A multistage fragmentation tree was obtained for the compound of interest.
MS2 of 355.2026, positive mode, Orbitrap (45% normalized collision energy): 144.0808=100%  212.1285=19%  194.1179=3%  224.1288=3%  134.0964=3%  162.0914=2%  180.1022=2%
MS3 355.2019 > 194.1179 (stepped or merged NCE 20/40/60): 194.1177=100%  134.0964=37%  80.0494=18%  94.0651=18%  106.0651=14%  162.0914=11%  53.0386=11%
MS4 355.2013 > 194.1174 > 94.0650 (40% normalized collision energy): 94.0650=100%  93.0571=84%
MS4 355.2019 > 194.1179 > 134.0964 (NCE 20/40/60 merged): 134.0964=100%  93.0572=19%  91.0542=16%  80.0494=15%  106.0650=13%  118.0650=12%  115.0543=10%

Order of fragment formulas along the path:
C21H27N2O3+ -(C10H11NO)-> C11H16NO2+ -(C5H8O2)-> C6H8N+
C21H27N2O3+ -(C10H11NO)-> C11H16NO2+ -(C2H4O2)-> C9H12N+
What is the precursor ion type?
[M+H]+
From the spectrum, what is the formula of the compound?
C21H26N2O3
Any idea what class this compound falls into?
Alkaloids and derivatives / Yohimbine alkaloids
Suggested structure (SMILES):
COC(=O)C1C(O)CCC2CN3CCc4c([nH]c5ccccc45)C3CC21
